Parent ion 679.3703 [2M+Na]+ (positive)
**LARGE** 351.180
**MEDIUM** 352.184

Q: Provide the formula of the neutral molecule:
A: C18H24N4O2
Q: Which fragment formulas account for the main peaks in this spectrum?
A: 351.180 C18H24N4NaO2+
Q: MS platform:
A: Bruker timsTOF Pro 2
Q: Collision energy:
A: 20 eV
Q: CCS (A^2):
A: 243.4
